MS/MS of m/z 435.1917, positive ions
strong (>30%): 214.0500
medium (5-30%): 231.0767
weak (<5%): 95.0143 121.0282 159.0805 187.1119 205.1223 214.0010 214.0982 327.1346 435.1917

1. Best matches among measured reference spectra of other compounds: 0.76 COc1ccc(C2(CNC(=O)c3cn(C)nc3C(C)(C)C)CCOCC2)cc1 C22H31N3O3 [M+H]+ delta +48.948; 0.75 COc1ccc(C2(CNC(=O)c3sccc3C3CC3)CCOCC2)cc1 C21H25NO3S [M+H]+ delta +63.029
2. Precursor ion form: [M+H]+
3. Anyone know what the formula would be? C25H26N2O5
4. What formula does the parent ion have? C25H27N2O5+
5. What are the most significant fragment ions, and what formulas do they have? 231.0767 C12H11N2O3+; 214.0500 C12H8NO3+
6. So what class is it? Benzene and substituted derivatives / Anilides
7. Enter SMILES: COc1ccc(C2(CNC(=O)c3ccc(NC(=O)c4ccco4)cc3)CCOCC2)cc1
8. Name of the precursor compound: JW 55
9. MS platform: Orbitrap ID-X
10. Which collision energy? 20% (normalized)
